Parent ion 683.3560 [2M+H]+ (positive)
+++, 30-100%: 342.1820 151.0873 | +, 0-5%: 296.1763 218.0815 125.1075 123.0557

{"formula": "C19H23N3O3", "fragments": "342.1820 C19H24N3O3+; 151.0873 C8H11N2O+", "groups": "carboxylic acid; amide; benzene ring; pyrrolidine; pyrazole", "smiles": "c1cccc(C2(C(=O)O)CCN(C(=O)c3c(C)nn(CC)c3C)C2)c1", "instrument": "Bruker timsTOF Pro 2", "collision_energy": "stepped 20/40/60 eV", "ccs": "266.1"}
